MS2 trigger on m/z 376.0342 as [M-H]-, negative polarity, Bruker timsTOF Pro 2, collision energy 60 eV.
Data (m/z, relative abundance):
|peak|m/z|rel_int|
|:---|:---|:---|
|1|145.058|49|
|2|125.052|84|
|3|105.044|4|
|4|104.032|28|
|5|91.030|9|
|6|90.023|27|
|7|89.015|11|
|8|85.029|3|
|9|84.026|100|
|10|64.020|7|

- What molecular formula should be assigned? C14H14ClF2N3O3S
- Canonical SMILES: FC(F)c1c(C)nn(C)c1S(=O)(=O)NC1COc2cccc(Cl)c21
